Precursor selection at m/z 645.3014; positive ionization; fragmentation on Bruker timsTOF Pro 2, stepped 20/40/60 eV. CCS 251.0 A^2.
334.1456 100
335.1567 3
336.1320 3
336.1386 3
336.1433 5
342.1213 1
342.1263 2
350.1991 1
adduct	[2M+Na]+
formula	C16H25NO3S
fragments	334.1456 C16H25NNaO3S+
